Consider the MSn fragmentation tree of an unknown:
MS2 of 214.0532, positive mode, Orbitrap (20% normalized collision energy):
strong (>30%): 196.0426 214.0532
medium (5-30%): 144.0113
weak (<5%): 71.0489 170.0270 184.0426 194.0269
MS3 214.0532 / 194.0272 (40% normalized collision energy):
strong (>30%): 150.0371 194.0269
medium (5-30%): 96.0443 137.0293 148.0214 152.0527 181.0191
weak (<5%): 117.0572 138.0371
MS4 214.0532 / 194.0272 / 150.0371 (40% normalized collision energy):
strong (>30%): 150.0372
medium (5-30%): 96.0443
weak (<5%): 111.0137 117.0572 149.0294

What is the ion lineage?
C9H12NO3S+, minus H4O gives C9H8NO2S+, minus CO2 gives C8H8NS+
1. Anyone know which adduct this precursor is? [M+H]+
2. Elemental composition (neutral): C9H11NO3S
3. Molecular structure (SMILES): O=C(O)c1sc(C2CCCO2)nc1C
